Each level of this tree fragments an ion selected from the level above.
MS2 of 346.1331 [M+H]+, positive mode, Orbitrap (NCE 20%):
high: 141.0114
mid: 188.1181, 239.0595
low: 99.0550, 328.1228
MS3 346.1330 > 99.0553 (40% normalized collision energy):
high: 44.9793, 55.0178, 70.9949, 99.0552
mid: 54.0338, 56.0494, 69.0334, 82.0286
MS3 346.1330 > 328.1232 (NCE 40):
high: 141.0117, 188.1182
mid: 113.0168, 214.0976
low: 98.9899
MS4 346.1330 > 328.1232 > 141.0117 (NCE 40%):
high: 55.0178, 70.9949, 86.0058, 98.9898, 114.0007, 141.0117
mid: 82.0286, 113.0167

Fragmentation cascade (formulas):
C16H20N5O2S+ -(C12H13N3OS)-> C4H7N2O+
C16H20N5O2S+ -(H2O)-> C16H18N5OS+ -(C11H13N3)-> C5H5N2OS+
Provide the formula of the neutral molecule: C16H19N5O2S
Identify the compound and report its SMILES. CC(CC(=O)Nc1ccccc1C)=NNC(=O)Cc1csc(N)n1
Identify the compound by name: (3E)-3-{2-[(2-amino-1,3-thiazol-4-yl)acetyl]hydrazinylidene}-N-(2-methylphenyl)butanamide
